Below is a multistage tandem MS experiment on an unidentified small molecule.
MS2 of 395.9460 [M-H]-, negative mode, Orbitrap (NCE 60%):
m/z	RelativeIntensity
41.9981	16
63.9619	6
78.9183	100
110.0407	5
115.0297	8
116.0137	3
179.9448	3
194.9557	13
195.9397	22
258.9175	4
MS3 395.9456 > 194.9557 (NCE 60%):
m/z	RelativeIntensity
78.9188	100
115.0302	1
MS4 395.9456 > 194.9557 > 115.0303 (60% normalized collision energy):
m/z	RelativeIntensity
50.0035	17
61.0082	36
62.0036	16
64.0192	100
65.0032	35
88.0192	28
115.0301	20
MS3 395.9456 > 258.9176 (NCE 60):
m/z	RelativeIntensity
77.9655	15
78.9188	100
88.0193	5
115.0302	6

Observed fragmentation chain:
C14H8BrFN3O3S- -(C7H4FNO)-> C7H4BrN2O2S-
Question: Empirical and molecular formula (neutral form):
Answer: C14H9BrFN3O3S
Question: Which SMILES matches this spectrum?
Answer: N#Cc1cc(Br)cc(S(=O)(=O)NC(=O)Cc2ccc(F)cn2)c1
